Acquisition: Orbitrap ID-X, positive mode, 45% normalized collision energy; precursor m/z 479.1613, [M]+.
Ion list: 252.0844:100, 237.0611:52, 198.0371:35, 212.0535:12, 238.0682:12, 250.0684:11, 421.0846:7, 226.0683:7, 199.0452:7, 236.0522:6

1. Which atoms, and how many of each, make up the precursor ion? C30H27N2S2+
2. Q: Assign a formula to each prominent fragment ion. 252.0844 C16H14NS+, 238.0682 C15H12NS+, 237.0611 C15H11NS+, 212.0535 C13H10NS+, 198.0371 C12H8NS+
3. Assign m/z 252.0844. C16H14NS+
4. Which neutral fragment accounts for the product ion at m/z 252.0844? C14H13NS
5. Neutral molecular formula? C30H27N2S2+
6. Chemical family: Naphthothiazoles
7. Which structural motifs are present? aniline nitrogen; thioether; benzene ring; thiazole
8. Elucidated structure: CCN1C(=CC(C)=Cc2sc3ccc4ccccc4c3[n+]2CC)Sc2ccc3ccccc3c21
